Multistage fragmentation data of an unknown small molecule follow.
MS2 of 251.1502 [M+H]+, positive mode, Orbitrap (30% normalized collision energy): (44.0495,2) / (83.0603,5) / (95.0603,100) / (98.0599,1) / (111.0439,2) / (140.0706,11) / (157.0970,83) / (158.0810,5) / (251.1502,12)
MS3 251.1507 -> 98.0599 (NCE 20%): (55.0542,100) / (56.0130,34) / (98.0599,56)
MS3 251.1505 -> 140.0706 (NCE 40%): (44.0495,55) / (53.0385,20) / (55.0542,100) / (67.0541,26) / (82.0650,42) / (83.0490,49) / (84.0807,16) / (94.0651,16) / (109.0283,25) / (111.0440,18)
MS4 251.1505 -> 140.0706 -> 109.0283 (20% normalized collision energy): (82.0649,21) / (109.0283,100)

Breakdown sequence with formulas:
C12H19N4O2+ -(C7H11N3O)-> C5H8NO+
C12H19N4O2+ -(C5H9N3)-> C7H10NO2+ -(CH5N)-> C6H5O2+
{"formula": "C12H18N4O2", "smiles": "Cc1[nH]cnc1CNC(=O)C12CNCC1COC2"}
